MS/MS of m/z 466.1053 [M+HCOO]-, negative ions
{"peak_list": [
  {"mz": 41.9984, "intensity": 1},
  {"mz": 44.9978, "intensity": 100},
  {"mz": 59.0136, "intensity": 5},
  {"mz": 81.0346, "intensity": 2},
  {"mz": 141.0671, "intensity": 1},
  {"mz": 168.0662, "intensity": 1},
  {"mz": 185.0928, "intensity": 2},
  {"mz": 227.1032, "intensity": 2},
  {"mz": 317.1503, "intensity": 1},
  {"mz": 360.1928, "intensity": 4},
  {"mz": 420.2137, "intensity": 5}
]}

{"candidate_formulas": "C20H18F3N3O2S (-0.2 ppm), C17H22ClF6NS (+1.3 ppm), C21H22F2NO2PS (-1.4 ppm), C16H27Cl2F2NO3S (+3.4 ppm), C19H17F2N3O6 (-3.4 ppm); 106 CHNOPSFCl formulas within 5 ppm", "formula": "C20H18F3N3O2S", "precursor_ion": "C21H19F3N3O4S-", "smiles": "Cn1cc(S(=O)(=O)N2Cc3ccccc3C(c3ccccc3)C2)c(C(F)(F)F)n1", "instrument": "Orbitrap ID-X, MSn scans merged into one pseudo-MS2", "collision_energy": "NCE 15/20/40/60 merged"}
